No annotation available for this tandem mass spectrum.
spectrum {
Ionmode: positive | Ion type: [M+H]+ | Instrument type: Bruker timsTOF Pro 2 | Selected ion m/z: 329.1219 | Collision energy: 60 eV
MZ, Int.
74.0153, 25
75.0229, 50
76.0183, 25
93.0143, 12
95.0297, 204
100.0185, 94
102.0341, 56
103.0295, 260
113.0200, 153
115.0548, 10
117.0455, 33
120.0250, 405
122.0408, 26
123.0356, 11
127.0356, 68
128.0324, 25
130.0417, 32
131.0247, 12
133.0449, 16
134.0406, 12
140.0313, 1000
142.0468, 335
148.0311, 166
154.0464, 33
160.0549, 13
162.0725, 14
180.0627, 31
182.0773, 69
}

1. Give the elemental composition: C17H14F2N4O
2. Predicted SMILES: N#Cc1ccc(C(=O)NC2CCN(c3c(F)cccc3F)C2)nc1
